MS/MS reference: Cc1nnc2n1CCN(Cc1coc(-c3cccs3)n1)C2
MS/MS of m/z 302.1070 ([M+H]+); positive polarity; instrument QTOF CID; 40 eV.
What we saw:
109.011=100 / 138.090=40 / 136.022=20 <C7H6NS+> / 137.083=19 <C6H9N4+> / 123.067=9 <C5H7N4+> / 164.017=9 <C8H6NOS+> / 110.072=6 <C5H8N3+> / 111.078=3 / 110.059=2
